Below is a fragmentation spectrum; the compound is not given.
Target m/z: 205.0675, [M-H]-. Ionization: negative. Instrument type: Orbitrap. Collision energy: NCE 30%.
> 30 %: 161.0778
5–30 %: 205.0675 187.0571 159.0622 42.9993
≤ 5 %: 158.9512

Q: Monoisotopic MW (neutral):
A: 206.0750
Q: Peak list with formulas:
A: 187.0571 C10H8BO3-, 161.0778 C9H10BO2-, 159.0622 C9H8BO2-, 42.9993 BO2-
Q: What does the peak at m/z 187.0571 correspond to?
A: C10H8BO3-
Q: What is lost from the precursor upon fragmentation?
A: H2O (water) to 187.0571, CO2 (carbon dioxide) to 161.0778, CH2O2 (formic acid (or H2O + CO)) to 159.0622
Q: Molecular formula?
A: C10H11BO4
Q: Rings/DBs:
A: 6
Q: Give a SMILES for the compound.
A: c1(CCC(=O)O)cccc2c1B(O)OC2
